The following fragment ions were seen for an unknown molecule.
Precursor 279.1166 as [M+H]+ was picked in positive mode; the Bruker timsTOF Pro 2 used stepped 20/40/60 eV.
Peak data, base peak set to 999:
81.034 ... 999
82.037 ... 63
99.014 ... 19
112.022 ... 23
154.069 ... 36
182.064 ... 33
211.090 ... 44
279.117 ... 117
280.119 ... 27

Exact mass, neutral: 278.1089
Loss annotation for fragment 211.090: C4H4O
So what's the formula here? C14H18N2O2S
Anyone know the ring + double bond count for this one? 7
Moieties: amide; furan; thiazole
Deduced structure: CC(C)Cc1csc(CC(=O)NCc2ccco2)n1
